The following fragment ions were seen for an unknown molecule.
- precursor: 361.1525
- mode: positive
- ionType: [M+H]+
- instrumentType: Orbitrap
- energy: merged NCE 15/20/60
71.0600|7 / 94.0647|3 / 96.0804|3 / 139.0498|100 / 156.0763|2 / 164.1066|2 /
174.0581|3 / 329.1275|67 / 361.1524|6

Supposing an [M+H]+ ion, M works out to 361.1525 - 1.0073 = 360.1452 Da.
43 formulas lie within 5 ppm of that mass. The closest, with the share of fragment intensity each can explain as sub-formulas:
C17H20F4N2O2 -2.4 ppm, 99%
C16H21N6O2P -3.2 ppm, 100%
C14H24N4O5S -4.2 ppm, 100%
Coverage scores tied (C14H24N4O5S, C16H21N6O2P); formula set to C14H24N4O5S (-4.2 ppm, RDBE 5).
Product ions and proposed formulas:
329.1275 C13H21N4O4S+, loss of methanol (CH4O)
139.0498 C6H7N2O2+, loss of C8H18N2O3S
96.0804 C6H10N+, loss of C8H15N3O5S
71.0600 C3H7N2+, loss of C11H18N2O5S
Correct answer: COc1nn(C)cc1C(=O)NCC1(OC)CCN(S(C)(=O)=O)CC1 with formula C14H24N4O5S
